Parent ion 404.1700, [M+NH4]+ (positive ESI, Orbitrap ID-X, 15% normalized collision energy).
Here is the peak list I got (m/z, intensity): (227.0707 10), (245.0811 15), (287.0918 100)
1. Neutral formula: C21H22O7
2. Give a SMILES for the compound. O=C(C)OC1C(OC(=O)C(C)=CC)c2c(ccc3ccc(=O)oc23)OC1(C)C
